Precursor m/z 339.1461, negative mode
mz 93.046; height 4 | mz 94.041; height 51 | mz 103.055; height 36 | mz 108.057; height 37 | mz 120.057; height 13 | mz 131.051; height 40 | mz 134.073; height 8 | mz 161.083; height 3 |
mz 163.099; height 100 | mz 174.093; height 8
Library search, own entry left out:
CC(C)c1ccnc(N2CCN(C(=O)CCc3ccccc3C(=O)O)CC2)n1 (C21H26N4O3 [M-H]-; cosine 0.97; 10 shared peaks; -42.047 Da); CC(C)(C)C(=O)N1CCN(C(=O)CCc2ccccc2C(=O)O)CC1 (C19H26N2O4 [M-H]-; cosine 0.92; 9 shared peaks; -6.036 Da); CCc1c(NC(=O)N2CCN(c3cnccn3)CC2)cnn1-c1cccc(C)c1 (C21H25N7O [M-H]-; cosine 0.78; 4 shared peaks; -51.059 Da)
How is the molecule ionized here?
[M-H]-
Proposed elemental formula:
C18H20N4O3
Formula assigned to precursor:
C18H19N4O3-
Identify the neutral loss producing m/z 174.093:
C7H7N3O2
Which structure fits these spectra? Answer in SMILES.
O=C(O)c1ccccc1CCC(=O)N1CCN(c2ncccn2)CC1
MS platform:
Bruker timsTOF Pro 2
Which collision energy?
40 eV
CCS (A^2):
186.0
